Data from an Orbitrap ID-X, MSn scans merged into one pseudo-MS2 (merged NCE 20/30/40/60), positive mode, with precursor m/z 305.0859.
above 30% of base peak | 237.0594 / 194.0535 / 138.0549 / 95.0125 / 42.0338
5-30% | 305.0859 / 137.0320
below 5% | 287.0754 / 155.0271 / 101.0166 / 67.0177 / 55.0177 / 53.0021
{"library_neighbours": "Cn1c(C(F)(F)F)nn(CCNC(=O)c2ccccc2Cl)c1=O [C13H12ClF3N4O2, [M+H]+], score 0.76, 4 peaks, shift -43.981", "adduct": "[M+H]+", "formula": "C11H11F3N4O3", "smiles": "Cn1c(C(F)(F)F)nn(CCNC(=O)c2ccco2)c1=O"}
